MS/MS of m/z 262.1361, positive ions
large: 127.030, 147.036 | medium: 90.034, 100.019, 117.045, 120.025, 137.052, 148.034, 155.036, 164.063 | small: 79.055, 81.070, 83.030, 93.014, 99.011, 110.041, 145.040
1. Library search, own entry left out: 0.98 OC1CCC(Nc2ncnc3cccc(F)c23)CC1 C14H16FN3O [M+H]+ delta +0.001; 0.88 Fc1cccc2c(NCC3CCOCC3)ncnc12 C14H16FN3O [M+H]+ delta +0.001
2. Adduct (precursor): [M+H]+
3. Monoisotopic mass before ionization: 261.1277
4. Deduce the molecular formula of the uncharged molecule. C14H16FN3O
5. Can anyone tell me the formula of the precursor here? C14H17FN3O+
6. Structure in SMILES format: OCC1(Nc2ncnc3cccc(F)c23)CCCC1
7. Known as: {1-[(5-fluoroquinazolin-4-yl)amino]cyclopentyl}methanol
8. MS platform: Bruker timsTOF Pro 2
9. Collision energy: 60 eV
